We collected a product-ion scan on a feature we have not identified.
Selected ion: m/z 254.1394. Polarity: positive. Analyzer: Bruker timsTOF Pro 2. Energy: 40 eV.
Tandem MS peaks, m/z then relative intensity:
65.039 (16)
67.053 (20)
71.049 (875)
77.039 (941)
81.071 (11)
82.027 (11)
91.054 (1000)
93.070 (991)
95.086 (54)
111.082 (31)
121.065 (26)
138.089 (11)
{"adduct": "[M+H]+", "formula": "C13H19NO4", "name": "(1RS,5RS,6RS)-6-[(2S)-oxolane-2-amido]bicyclo[3.2.0]heptane-3-carboxylic acid", "smiles": "O=C(O)C1CC2CC(NC(=O)C3CCCO3)C2C1"}
